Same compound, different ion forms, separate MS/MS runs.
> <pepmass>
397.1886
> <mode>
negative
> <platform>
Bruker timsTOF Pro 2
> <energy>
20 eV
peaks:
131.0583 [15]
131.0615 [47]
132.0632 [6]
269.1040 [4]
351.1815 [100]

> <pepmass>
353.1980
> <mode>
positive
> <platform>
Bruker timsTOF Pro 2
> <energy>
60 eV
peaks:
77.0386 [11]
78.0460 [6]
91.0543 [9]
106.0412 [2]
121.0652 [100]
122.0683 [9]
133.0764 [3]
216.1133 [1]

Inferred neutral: 352.1904 from 397.1886 as [M+HCOO]-; 352.1907 from 353.1980 as [M+H]+
1. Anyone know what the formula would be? C20H24N4O2
2. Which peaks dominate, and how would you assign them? from the [M+H]+ precursor, 133.0764 C8H9N2+; 121.0652 C8H9O+; 91.0543 C7H7+; 78.0460 C6H6+; 77.0386 C6H5+
3. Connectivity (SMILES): COc1ccc(CNC(=O)NCCCn2c(C)nc3ccccc32)cc1
4. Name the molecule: 1-[(4-methoxyphenyl)methyl]-3-[3-(2-methyl-1H-1,3-benzodiazol-1-yl)propyl]urea
